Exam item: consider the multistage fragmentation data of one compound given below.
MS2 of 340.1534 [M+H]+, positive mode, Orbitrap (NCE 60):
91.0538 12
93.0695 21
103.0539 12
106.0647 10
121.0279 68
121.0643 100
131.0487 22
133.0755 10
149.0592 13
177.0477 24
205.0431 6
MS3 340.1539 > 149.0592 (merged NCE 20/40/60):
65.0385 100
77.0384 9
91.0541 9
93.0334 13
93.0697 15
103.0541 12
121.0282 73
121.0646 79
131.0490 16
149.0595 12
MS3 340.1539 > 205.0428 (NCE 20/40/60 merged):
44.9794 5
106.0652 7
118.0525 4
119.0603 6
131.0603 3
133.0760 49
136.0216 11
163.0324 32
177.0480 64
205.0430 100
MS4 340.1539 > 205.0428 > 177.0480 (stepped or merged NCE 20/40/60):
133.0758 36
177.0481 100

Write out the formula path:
C20H22NO4+ -(C11H13NO2)-> C9H9O2+
FORMULA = C20H21NO4
SMILES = C(C)Oc1ccccc1C(=O)NCC(C)(O)c1cc2ccccc2o1
NAME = N-[2-(1-benzofuran-2-yl)-2-hydroxypropyl]-2-ethoxybenzamide
